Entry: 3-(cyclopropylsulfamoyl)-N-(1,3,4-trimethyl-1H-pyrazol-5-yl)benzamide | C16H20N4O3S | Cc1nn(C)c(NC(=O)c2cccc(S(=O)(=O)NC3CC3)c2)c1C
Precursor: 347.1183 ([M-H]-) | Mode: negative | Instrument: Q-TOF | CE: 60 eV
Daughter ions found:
- [63.9626, 100]
- [76.0323, 35]
- [120.0130, 66]
- [148.9943, 10]
- [150.0687, 16]
- [158.0607, 10]
- [227.1067, 94]
